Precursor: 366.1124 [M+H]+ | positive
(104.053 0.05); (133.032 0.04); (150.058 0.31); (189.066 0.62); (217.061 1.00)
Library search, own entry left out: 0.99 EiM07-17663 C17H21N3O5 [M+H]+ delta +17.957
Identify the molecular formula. C16H19N3O5S
Annotate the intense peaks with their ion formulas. 217.061 C11H9N2O3+; 189.066 C10H9N2O2+; 150.058 C5H12NO2S+
Unsaturation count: 9
What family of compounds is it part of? Carboxylic acids and derivatives
Compound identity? EiM07-17664
Canonical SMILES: CSCCC(NC(=O)C(C)n1c(=O)[nH]c2ccccc2c1=O)C(=O)O
Instrument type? Orbitrap ID-X
CE: NCE 20%
